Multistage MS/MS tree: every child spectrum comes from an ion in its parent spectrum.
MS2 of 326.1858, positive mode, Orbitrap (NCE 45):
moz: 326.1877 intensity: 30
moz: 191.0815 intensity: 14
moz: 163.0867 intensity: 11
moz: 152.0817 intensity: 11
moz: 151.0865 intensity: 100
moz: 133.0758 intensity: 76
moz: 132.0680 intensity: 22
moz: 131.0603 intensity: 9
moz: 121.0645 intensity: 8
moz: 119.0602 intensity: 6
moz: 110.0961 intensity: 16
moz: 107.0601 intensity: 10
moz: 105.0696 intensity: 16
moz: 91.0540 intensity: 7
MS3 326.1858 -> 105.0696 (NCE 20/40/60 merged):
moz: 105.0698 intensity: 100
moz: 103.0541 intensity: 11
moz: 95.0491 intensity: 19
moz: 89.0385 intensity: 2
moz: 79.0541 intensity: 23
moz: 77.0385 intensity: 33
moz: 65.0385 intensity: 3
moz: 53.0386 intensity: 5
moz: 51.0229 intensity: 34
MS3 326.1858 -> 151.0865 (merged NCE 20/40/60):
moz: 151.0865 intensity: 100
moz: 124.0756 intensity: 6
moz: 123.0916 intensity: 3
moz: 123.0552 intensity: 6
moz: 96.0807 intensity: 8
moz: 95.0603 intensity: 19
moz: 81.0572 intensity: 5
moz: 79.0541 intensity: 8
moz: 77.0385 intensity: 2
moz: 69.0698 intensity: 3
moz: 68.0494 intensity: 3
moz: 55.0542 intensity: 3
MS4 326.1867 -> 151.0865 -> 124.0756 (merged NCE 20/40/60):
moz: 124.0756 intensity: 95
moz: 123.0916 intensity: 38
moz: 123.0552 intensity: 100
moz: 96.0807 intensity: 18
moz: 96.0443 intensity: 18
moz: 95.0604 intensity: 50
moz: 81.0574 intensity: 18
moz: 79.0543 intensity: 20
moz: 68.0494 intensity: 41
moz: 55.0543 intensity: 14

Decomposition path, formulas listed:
C19H24N3O2+ -(C11H15N3O2)-> C8H9+
C19H24N3O2+ -(C11H13NO)-> C8H11N2O+ -(CHN)-> C7H10NO+
Q: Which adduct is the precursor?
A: [M+H]+
Q: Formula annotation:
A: C19H23N3O2
Q: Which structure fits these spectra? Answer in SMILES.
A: O=C(Cn1cnc2c(c1=O)CCCC2)NCCCc1ccccc1
